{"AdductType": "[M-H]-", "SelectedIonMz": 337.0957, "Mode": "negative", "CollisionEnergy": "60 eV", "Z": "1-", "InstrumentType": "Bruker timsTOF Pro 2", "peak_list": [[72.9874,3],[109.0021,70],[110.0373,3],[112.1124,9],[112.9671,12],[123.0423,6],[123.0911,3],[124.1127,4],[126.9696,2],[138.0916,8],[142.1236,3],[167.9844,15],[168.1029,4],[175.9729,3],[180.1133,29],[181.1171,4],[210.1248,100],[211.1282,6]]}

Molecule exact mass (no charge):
338.1024
Best-matching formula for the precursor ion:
C12H16F3N4O2S-
Give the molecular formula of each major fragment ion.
168.1029 C9H14NO2-; 167.9844 C3HF3N3S-; 138.0916 C8H12NO-; 124.1127 C8H14N-; 123.0911 C7H11N2-; 112.1124 C7H14N-
What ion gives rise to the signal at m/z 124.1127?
C8H14N-
Which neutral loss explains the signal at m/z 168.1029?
C3H2F3N3S
Formula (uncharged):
C12H17F3N4O2S
Unsaturation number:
5
Which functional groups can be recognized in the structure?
urea, morpholine, trifluoromethyl
Which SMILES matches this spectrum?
CC(C)CC1COCCN1C(=O)Nc1nnc(C(F)(F)F)s1
What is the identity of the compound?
3-(2-methylpropyl)-N-[5-(trifluoromethyl)-1,3,4-thiadiazol-2-yl]morpholine-4-carboxamide
